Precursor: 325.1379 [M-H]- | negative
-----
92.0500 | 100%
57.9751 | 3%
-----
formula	C19H22N2OS
fragments	92.0500 C6H6N-; 57.9751 CNS-
smiles	S=C(NCC1(c2ccccc2)CCOCC1)Nc1ccccc1
name	1-phenyl-3-[(4-phenyloxan-4-yl)methyl]thiourea
instrument	Orbitrap ID-X
collision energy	NCE 60%
